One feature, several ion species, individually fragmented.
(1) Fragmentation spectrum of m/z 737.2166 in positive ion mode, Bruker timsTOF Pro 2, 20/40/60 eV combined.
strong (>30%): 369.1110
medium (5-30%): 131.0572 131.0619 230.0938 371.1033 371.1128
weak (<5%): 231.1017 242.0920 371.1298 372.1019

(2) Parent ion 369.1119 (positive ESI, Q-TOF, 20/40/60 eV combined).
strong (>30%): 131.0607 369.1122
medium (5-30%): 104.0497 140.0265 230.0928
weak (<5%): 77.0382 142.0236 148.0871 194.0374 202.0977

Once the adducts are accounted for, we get 368.1047 from 737.2166 as [2M+H]+; 368.1046 from 369.1119 as [M+H]+.
What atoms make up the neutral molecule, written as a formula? C19H17ClN4O2. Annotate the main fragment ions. from the [2M+H]+ precursor, 369.1110 C19H18ClN4O2+. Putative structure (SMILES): O=C(NCc1nc2ccccc2[nH]1)C1CC(=O)N(c2ccc(Cl)cc2)C1.
